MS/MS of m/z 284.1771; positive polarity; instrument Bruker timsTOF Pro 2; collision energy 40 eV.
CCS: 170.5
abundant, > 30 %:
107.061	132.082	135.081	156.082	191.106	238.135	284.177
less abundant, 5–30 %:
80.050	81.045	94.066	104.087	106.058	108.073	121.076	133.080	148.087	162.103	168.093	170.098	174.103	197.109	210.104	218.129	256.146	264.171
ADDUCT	[M+H]+
FORMULA	C14H22FN3O2
PRECURSOR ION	C14H23FN3O2+
FRAGMENTS	256.146 C12H19FN3O2+, 238.135 C12H17FN3O+, 168.093 C8H11FN3+, 162.103 C9H12N3+, 148.087 C8H10N3+, 132.082 C6H11FNO+, 107.061 C6H7N2+, 104.087 C5H11FN+
SMILES	N1(c2cc(C)nc(COCC)n2)CCOC(CCF)C1
